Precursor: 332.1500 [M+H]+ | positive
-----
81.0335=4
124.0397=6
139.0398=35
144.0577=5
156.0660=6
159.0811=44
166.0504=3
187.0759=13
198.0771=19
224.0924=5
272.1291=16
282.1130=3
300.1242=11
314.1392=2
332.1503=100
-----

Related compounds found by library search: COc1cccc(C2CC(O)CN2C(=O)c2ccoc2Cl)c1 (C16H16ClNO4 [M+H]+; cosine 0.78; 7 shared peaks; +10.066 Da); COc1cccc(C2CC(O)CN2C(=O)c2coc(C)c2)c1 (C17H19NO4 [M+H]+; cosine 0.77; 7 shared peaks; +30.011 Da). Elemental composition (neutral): C18H21NO5. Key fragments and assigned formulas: 300.1242 C17H18NO4+, 272.1291 C16H18NO3+, 198.0771 C9H12NO4+, 187.0759 C12H11O2+, 159.0811 C11H11O+, 156.0660 C7H10NO3+, 139.0398 C7H7O3+, 124.0397 C6H6NO2+. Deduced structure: COCc1ccc(C(=O)N2CC(O)CC2c2cccc(OC)c2)o1. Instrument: Bruker timsTOF Pro 2. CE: 20 eV. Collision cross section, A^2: 179.8.
